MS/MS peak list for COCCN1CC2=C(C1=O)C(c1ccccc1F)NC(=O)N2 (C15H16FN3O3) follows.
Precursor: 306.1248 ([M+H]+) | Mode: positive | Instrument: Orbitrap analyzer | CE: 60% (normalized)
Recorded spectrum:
211.086 100
183.055 40
170.060 37
142.065 28
231.092 17
178.061 9
133.044 8
160.075 8
115.054 5
160.055 4
137.034 4
146.060 3
149.039 3
229.077 3
56.049 3
203.098 3
183.092 3
151.050 3
123.055 2
161.063 2
